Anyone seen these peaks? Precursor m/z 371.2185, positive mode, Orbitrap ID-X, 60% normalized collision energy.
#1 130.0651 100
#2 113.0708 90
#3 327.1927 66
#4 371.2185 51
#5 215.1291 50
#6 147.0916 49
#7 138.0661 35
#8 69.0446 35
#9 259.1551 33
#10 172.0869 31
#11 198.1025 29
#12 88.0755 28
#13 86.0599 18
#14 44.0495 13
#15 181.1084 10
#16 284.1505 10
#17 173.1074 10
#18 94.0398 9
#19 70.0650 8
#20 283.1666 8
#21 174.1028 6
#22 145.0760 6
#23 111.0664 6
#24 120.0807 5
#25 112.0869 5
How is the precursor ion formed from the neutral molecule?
[M+H]+
Formulas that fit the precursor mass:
C14H27ClN10 (+1.0 ppm), C19H26N6O2 (-1.4 ppm), C11H28ClFN10O (-2.1 ppm), C16H27FN6O3 (-4.4 ppm); 28 CHNOPSFCl formulas within 5 ppm
Anyone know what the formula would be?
C19H26N6O2
Top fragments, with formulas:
327.1927 C17H23N6O+, 284.1505 C15H18N5O+, 283.1666 C15H19N6+, 120.0807 C8H10N+, 88.0755 C4H10NO+, 86.0599 C4H8NO+, 70.0650 C4H8N+, 44.0495 C2H6N+
Write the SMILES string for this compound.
Cc1ccc(C)c(Nc2nc(N3CCOCC3)nc(N3CCOCC3)n2)c1
